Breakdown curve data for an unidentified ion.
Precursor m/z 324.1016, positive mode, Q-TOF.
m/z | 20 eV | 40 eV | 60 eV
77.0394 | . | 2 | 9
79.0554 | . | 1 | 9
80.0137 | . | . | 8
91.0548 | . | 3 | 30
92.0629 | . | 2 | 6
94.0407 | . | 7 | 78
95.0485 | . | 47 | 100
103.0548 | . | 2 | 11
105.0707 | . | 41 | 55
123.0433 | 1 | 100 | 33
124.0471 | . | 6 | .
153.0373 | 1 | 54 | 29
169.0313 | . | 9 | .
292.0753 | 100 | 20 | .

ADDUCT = [M+H]+
FRAGMENTS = 292.0753 C13H14N3O3S+; 153.0373 C8H9OS+; 105.0707 C8H9+; 103.0548 C8H7+; 94.0407 C4H4N3+; 91.0548 C7H7+
FORMULA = C14H17N3O4S
SMILES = COC(=O)c1cc(NS(=O)(=O)c2ccc(C)c(C)c2)n(C)n1
